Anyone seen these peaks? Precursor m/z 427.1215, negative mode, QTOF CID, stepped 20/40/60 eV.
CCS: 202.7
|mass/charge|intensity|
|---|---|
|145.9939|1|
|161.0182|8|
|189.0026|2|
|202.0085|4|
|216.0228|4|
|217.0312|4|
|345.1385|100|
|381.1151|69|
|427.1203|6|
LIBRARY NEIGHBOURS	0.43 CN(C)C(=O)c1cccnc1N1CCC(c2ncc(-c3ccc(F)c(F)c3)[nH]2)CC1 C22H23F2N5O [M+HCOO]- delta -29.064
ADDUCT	[M+HCOO]-
FORMULA	C17H23ClN4O2S
FRAGMENTS	381.1151 C17H22ClN4O2S-, 345.1385 C17H21N4O2S-, 202.0085 C9H4N3OS-, 161.0182 C8H5N2S-
SMILES	Clc1ccc(-c2nn(C)cc2C(=O)NCCN2CCOC(C)(C)C2)s1
